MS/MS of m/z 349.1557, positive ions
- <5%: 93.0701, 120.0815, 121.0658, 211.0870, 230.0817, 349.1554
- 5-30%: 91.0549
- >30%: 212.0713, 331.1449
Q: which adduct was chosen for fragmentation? [M+H]+. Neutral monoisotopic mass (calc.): 348.1474. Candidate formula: C21H20N2O3. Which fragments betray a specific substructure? 91.0549 = benzyl/tropylium. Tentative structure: O=C(NCc1ccccc1CO)c1cccn(Cc2ccccc2)c1=O. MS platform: Bruker timsTOF Pro 2. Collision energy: 20 eV. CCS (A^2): 184.9.
